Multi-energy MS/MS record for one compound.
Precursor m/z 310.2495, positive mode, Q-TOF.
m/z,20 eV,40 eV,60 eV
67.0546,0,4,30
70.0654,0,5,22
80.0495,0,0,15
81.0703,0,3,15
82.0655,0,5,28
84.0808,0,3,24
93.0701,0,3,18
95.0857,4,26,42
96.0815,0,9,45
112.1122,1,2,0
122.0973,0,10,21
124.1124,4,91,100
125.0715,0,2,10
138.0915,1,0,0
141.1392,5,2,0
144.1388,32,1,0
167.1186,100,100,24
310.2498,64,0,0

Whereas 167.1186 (C9H15N2O+) is the most intense fragment under gentle conditions, 124.1124 (C8H14N+) prevails under harsh ones.
Identify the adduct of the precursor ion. [M+H]+. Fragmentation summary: 167.1186 C9H15N2O+, 144.1388 C8H18NO+, 125.0715 C6H9N2O+, 124.1124 C8H14N+, 122.0973 C8H12N+, 96.0815 C6H10N+, 95.0857 C7H11+, 93.0701 C7H9+. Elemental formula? C17H31N3O2. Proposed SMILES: COCCC1(CNC(=O)NC2CCN(C3CC3)CC2)CCC1.
